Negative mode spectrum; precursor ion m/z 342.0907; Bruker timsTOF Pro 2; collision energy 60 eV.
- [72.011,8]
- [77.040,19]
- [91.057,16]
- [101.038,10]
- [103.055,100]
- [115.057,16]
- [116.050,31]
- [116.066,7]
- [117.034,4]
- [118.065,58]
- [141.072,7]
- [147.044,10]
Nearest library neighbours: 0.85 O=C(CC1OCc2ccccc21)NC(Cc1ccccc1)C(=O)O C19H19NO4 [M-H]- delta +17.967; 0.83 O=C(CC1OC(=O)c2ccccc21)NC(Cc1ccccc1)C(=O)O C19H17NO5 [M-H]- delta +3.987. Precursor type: [M-H]-. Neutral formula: C19H18ClNO3. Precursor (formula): C19H17ClNO3-. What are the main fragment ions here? 116.066 C9H8-; 116.050 C8H6N-; 115.057 C9H7-; 103.055 C8H7-; 91.057 C7H7-; 77.040 C6H5-; 72.011 C2H2NO2-. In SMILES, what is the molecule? O=C(O)C(Cc1ccccc1)NC(=O)C1CC1c1ccccc1Cl.
